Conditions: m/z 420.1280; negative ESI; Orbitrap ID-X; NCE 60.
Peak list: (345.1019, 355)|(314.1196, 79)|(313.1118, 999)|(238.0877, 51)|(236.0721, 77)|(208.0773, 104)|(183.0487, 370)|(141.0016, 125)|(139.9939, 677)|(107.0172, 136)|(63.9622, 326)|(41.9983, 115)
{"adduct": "[M-H]-", "neutral_mass": "421.1348", "precursor_ion": "C24H22NO4S-", "fragments": "313.1118 C21H15NO2-; 208.0773 C14H10NO-; 183.0487 C9H11O2S-; 141.0016 C6H5O2S-; 139.9939 C6H4O2S-; 107.0172 C3H7O2S-; 63.9622 O2S-; 41.9983 CNO-", "diagnostic_ions": "41.9983 = cyanate", "formula": "C24H23NO4S", "rdbe": "14", "groups": "amide; ketone; benzene ring", "smiles": "Cc1ccc(NC(=O)c2ccc(S(=O)(=O)C(C)C)cc2)c(C(=O)c2ccccc2)c1"}
